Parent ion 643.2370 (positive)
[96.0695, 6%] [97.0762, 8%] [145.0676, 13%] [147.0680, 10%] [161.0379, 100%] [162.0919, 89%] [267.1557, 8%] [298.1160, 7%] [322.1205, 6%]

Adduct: [2M+H]+
Formula: C15H19N3O3S
Precursor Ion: C30H39N6O6S2+
Fragments: 162.0919 C10H12NO+; 161.0379 C5H9N2O2S+; 97.0762 C5H9N2+; 96.0695 C5H8N2+
Smiles: Cc1ccc2c(c1)OC(C)CN2S(=O)(=O)c1c(C)n[nH]c1C
Instrument: Bruker timsTOF Pro 2
Collision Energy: 60 eV
Ccs: 242.3
